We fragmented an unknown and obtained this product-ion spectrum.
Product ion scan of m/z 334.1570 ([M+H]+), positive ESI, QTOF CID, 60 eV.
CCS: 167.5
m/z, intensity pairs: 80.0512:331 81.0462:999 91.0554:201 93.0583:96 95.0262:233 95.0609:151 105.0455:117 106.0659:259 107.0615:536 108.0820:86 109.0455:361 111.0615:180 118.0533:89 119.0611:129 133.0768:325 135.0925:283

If [M+H]+ is correct, the neutral compound is 334.1570 - 1.0073 = 333.1497 Da.
Taking C17H20FN3O3 from the 49 candidates at 10 ppm (+2.6 ppm error, RDBE 9).
Fragment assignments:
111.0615 C7H8F+, loss of C10H13N3O3
109.0455 C7H6F+, loss of C10H15N3O3; fluorobenzyl
The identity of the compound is O=C(NCc1ccc(CO)c(F)c1)C1CCCOC1c1ccn[nH]1, formula C17H20FN3O3.
